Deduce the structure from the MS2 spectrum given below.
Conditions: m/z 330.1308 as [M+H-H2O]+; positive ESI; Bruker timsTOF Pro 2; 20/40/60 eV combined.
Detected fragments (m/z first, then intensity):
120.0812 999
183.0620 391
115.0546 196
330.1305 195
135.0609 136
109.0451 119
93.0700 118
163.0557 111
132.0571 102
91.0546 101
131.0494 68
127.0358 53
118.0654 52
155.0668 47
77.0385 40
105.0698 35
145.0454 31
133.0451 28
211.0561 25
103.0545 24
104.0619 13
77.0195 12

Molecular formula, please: C19H19F2NO3. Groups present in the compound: amide, alcohol, benzene ring. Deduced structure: O=C(NCc1ccccc1CO)C1Cc2ccccc2OC1C(F)F.
